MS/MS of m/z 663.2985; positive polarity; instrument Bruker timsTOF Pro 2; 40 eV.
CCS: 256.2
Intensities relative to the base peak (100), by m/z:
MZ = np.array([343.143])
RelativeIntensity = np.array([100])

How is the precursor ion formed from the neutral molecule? [2M+Na]+
Determine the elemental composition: C17H21FN2O3
SMILES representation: COC(=O)CCCNC(=O)N1CC=C(c2ccc(F)cc2)CC1
